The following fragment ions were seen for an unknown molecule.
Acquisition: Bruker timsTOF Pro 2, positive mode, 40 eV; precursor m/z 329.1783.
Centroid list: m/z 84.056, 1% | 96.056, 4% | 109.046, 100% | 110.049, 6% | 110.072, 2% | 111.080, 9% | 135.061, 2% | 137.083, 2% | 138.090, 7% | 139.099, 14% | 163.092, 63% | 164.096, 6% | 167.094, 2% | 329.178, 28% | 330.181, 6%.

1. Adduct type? [M+H]+
2. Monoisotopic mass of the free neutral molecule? 328.1699
3. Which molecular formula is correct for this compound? C18H21FN4O
4. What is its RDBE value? 10
5. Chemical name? 7-[1-(2-fluorophenyl)cyclopentanecarbonyl]-3-methyl-5H,6H,7H,8H-[1,2,4]triazolo[4,3-a]pyrazine
6. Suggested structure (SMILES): Cc1nnc2n1CCN(C(=O)C1(c3ccccc3F)CCCC1)C2
